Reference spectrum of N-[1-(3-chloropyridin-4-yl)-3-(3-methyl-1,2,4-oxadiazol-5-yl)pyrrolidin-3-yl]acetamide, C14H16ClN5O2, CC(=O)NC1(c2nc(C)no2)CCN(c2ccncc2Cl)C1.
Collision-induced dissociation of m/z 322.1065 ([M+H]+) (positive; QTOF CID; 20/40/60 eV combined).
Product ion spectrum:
strong (>30%): 322.1076 [C14H17ClN5O2+]
medium (5-30%): 263.0704 [C12H12ClN4O+] 249.0549 [C11H10ClN4O+] 238.0753 [C11H13ClN3O+] 141.0220 [C6H6ClN2+] 113.0030
weak (<5%): 280.0971 [C12H15ClN5O+] 196.0642 [C9H11ClN3+]
Collision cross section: 175.9
